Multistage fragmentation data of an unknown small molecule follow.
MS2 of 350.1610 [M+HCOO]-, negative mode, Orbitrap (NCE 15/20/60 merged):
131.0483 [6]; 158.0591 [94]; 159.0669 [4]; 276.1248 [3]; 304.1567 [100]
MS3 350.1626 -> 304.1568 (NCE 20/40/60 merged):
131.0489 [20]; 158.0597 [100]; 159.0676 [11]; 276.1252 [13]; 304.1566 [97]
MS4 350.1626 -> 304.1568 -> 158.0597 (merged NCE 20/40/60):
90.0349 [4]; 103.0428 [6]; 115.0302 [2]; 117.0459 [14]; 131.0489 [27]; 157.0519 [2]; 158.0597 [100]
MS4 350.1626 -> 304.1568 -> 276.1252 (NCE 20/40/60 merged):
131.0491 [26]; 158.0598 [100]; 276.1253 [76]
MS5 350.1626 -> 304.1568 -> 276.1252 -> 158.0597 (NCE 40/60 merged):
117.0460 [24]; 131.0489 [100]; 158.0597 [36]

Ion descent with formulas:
C19H20N5O2- -(CH2O2)-> C18H18N5- -(C10H12N)-> C8H6N4-
C19H20N5O2- -(CH2O2)-> C18H18N5- -(C2H4)-> C16H14N5- -(C8H8N)-> C8H6N4-
Formula: C18H19N5
Smiles: c1cc(NCc2ccc(C3CCC3)nc2)cc(-c2ncn[nH]2)c1
